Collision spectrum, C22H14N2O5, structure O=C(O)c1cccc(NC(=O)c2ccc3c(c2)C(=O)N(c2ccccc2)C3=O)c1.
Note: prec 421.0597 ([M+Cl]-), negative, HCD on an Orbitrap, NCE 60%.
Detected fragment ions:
{240.067, 100%};{92.050, 85%};{222.056, 52%};{162.019, 45%};{196.077, 42%};{194.061, 23%};{118.029, 21%};{41.998, 18%};{341.093, 7%};{119.014, 6%}
